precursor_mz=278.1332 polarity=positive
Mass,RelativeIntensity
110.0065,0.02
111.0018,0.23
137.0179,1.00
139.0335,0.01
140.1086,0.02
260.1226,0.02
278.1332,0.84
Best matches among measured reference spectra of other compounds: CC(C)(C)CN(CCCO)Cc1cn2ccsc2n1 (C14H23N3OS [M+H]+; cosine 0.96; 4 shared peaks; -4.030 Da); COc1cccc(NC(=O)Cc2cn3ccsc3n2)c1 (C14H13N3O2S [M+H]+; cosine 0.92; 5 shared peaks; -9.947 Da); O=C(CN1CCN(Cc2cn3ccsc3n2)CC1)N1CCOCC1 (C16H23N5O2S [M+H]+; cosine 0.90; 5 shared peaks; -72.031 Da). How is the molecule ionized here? [M+H]+. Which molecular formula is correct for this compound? C14H19N3OS. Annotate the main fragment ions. 137.0179 C6H5N2S+. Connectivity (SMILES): OC1C2CCCC1CN(Cc1cn3ccsc3n1)C2. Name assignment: 3-({imidazo[2,1-b][1,3]thiazol-6-yl}methyl)-3-azabicyclo[3.3.1]nonan-9-ol. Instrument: Bruker timsTOF Pro 2. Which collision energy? 20/40/60 eV combined.
